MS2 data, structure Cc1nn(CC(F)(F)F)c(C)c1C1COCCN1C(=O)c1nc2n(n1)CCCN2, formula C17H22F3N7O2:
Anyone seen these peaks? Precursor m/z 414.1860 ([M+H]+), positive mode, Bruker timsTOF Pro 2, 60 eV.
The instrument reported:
Abundant (> 30 %): 151.062,150.078
Less abundant (5–30 %): 122.047,123.031,194.104,221.090
Low abundance (≤ 5 %): 138.091
CCS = 186.3
